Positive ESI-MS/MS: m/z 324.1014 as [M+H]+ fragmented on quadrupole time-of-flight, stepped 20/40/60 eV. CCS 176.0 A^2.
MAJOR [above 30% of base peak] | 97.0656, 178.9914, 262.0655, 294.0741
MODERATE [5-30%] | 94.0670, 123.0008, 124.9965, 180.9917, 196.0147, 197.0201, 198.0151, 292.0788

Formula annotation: C16H18ClNO4. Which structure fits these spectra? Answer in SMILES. COC1(CNC(=O)c2cc3cc(Cl)ccc3o2)CCOCC1. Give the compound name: 5-chloro-N-[(4-methoxyoxan-4-yl)methyl]-1-benzofuran-2-carboxamide.
